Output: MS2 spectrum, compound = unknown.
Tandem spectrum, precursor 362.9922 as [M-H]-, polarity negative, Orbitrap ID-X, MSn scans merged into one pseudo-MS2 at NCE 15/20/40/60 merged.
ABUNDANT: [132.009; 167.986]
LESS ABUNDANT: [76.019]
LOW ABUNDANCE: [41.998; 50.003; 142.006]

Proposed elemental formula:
C14H9Cl2F3N2O2
Tentative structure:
O=C(Nc1cc(Cl)ccc1O)Nc1cc(C(F)(F)F)ccc1Cl
